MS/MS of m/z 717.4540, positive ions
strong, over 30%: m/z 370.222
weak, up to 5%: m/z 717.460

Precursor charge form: [2M+Na]+
Composition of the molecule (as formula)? C18H29N5O2
Which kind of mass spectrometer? Bruker timsTOF Pro 2
Collision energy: 20 eV
Collision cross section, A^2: 276.6
